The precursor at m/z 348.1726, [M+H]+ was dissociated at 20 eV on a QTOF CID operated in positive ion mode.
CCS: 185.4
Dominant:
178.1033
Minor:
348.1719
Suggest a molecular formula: C18H22FN3O3. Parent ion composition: C18H23FN3O3+. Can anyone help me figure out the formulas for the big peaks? 178.1033 C11H13FN+. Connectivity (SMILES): COC1(c2nnc(CN3CCCc4ccc(C)c(F)c43)o2)CCOC1.
